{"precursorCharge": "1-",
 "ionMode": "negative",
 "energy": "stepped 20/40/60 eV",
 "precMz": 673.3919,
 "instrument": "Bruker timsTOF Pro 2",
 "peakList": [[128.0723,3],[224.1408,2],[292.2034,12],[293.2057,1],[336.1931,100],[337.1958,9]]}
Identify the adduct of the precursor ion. [2M-H]-
State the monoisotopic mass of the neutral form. 337.2002
Q: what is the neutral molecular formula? C17H27N3O4
The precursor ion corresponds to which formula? C34H53N6O8-
Sum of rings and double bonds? 6
Predicted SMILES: CC1(C(=O)O)CCN(C(=O)C2CCCN(C(=O)N3CCCC3)C2)C1
